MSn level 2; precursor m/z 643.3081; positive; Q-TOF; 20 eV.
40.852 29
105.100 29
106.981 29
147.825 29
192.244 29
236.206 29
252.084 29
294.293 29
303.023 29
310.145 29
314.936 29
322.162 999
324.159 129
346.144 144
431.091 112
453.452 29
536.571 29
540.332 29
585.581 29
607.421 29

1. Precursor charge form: [2M+H]+
2. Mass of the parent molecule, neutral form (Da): 321.1511
3. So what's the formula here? C16H23N3O2S
4. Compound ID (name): N-{[1-(thiophene-3-carbonyl)piperidin-3-yl]methyl}pyrrolidine-2-carboxamide
5. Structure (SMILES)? O=C(NCC1CCCN(C(=O)c2ccsc2)C1)C1CCCN1
